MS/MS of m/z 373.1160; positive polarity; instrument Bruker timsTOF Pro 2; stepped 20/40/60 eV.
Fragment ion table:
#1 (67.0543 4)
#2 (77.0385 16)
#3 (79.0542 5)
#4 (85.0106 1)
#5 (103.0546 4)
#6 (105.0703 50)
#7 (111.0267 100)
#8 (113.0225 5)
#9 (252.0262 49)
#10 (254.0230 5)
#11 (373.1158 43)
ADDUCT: [M+H]+
FORMULA: C18H20N4OS2
SMILES: Cc1ccccc1CNC(=O)CSc1nncn1CCc1cccs1
NAME: N-[(2-methylphenyl)methyl]-2-({4-[2-(thiophen-2-yl)ethyl]-4H-1,2,4-triazol-3-yl}sulfanyl)acetamide
